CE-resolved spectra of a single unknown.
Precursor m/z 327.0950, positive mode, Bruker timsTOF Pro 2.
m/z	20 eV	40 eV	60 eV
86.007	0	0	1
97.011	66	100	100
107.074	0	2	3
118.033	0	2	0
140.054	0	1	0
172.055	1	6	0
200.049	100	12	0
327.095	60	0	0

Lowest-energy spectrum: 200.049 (C7H10N3O2S+) on top. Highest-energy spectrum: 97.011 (C5H5S+) on top.
Selected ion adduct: [M+H]+. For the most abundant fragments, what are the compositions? 200.049 C7H10N3O2S+, 97.011 C5H5S+. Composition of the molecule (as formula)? C13H18N4O2S2. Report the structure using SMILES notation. COCCn1cnnc1SCC(=O)N(C)Cc1cccs1. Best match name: 2-{[4-(2-methoxyethyl)-4H-1,2,4-triazol-3-yl]sulfanyl}-N-methyl-N-[(thiophen-2-yl)methyl]acetamide.
